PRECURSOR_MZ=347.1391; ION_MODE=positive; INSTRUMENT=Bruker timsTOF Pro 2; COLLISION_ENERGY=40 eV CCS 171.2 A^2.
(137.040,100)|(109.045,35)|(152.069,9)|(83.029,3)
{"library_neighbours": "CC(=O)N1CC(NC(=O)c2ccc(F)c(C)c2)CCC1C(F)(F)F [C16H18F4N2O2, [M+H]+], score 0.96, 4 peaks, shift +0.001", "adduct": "[M+H]+", "candidate_formulas": "C9H18F4N8S (+2.0 ppm), C16H18F4N2O2 (+4.0 ppm), C10H24Cl2N6O3 (+9.0 ppm); 80 CHNOPSFCl formulas within 10 ppm", "formula": "C16H18F4N2O2", "fragments": "152.069 C6H9F3N+; 109.045 C7H6F+", "diagnostic_ions": "109.045 = fluorobenzyl", "smiles": "O=C(C)NC1CCC(C(F)(F)F)N(C(=O)c2cc(C)cc(F)c2)C1", "name": "N-[1-(3-fluoro-5-methylbenzoyl)-6-(trifluoromethyl)piperidin-3-yl]acetamide"}
